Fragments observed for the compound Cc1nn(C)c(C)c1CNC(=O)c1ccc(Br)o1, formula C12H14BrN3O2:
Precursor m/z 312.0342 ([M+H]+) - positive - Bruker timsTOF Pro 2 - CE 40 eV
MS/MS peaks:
strong (>30%): 123.092 [C7H11N2+]
medium (5-30%): 111.092 [C6H11N2+] 172.924 [C5H2BrO2+]
